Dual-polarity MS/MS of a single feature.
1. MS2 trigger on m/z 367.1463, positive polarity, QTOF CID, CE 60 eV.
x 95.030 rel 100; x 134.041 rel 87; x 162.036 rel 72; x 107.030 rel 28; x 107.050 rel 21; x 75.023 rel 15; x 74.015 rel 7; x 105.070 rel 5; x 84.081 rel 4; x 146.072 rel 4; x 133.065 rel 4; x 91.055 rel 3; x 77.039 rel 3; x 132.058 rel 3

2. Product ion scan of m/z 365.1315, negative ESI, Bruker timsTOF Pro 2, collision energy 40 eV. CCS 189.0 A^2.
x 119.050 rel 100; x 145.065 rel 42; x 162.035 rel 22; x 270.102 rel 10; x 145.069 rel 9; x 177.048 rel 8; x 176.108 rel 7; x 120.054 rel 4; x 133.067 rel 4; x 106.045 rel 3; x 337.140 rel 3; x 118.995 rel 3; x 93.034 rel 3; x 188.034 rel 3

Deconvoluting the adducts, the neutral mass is 366.1390 from 367.1463 as [M+H]+; 366.1388 from 365.1315 as [M-H]-.
Question: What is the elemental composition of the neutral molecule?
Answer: C21H19FN2O3
Question: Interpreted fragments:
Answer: from the [M+H]+ precursor, 162.036 C9H5FNO+, 134.041 C8H5FN+, 107.050 C7H7O+, 95.030 C6H4F+, 75.023 C6H3+
Question: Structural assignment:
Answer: O=C(c1cc(-c2cccc(F)c2)no1)N1CCC(c2ccc(O)cc2)CC1
Question: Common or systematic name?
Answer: 4-{1-[3-(3-fluorophenyl)-1,2-oxazole-5-carbonyl]piperidin-4-yl}phenol
